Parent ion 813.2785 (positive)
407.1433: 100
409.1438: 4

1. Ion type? [2M+H]+
2. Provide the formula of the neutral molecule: C23H22N2O3S
3. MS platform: Bruker timsTOF Pro 2
4. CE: 20 eV
5. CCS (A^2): 277.1
